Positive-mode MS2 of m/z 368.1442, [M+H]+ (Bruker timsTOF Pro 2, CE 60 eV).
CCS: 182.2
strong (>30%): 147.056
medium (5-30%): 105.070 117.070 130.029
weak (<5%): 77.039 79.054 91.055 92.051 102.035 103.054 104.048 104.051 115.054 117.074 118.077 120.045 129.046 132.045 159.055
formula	C20H21N3O2S
smiles	CN(Cc1nc2ccccc2c(=O)[nH]1)C(=O)CSCCc1ccccc1
